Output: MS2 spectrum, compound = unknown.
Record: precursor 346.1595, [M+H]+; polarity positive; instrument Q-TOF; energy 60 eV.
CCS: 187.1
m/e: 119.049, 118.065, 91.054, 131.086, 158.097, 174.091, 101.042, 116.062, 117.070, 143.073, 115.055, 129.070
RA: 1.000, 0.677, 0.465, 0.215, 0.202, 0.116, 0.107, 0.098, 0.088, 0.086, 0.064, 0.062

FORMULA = C18H23N3O2S
SMILES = Cc1ccc(-c2nc(CCNC(=O)NC3CCSCC3)co2)cc1
